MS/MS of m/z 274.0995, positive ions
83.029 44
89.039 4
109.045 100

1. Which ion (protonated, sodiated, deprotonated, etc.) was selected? [M+H]+
2. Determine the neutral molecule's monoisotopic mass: 273.0914
3. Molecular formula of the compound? C14H12FN3O2
4. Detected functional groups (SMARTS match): benzene ring; furan; aryl fluoride
5. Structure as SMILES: Cc1occc1-c1nnc(NCc2ccc(F)cc2)o1
6. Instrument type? Bruker timsTOF Pro 2
7. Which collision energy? 60 eV
8. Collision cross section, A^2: 162.3
